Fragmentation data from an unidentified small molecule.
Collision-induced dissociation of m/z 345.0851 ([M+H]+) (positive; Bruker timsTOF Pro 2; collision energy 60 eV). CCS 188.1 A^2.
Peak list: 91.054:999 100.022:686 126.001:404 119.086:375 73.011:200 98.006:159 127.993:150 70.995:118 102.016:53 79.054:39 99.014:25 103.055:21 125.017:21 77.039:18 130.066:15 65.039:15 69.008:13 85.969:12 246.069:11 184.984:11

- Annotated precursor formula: C16H17N4OS2+
- Best-fit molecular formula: C16H16N4OS2
- What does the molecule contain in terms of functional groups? amide; benzene ring; thiazole
- Structural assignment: Cc1ncsc1C(=O)Nc1nnc(C(C)(C)c2ccccc2)s1
